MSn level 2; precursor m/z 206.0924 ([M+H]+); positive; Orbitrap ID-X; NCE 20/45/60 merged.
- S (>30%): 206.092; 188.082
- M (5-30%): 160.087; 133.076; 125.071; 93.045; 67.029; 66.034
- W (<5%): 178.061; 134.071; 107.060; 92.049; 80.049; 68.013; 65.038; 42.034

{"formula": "C10H11N3O2", "precursor_ion": "C10H12N3O2+", "fragments": "188.082 C10H10N3O+, 160.087 C9H10N3+, 134.071 C7H8N3+", "neutral_losses": "H2O (water) to 188.082; CH2O2 (formic acid (or H2O + CO)) to 160.087", "groups": "carboxylic acid, pyrazole, pyrimidine", "smiles": "Cc1cc(C)n2nc(C)c(C(=O)O)c2n1"}
